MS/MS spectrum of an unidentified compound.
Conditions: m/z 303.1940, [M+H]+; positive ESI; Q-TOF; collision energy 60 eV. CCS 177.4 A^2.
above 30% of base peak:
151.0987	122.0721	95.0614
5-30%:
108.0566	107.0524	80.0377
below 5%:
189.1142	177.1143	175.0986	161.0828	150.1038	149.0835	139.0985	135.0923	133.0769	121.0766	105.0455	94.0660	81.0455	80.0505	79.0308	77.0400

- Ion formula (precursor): C15H23N6O+
- Key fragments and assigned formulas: 151.0987 C7H11N4+, 149.0835 C7H9N4+, 133.0769 C8H9N2+, 122.0721 C6H8N3+, 108.0566 C5H6N3+, 95.0614 C5H7N2+, 81.0455 C4H5N2+, 80.0377 C4H4N2+
- What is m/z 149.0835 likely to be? C7H9N4+
- Seeing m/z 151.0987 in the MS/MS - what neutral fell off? C8H12N2O
- Determine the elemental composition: C15H22N6O
- Compound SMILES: CN(C)c1nccc(N2CC(CO)C(c3cnn(C)c3)C2)n1
